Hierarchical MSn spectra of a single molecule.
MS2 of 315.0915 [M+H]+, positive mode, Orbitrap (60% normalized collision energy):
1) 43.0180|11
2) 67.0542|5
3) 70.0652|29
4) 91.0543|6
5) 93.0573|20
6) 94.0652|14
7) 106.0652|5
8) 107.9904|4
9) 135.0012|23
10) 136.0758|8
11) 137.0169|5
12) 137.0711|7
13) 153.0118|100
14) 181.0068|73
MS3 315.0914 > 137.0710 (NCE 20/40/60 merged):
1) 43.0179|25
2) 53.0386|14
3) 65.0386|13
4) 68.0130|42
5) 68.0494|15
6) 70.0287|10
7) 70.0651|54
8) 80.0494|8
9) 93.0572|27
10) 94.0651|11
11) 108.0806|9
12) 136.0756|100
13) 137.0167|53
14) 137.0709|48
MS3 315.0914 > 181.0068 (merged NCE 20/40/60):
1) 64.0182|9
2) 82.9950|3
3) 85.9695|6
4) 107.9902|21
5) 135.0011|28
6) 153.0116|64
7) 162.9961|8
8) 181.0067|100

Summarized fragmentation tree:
C15H15N4O2S+ -(C8H6N2OS)-> C7H9N2O+
1. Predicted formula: C15H14N4O2S
2. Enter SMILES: Cc1cc(C2CCCN2C(=O)c2nc3cccnc3s2)no1
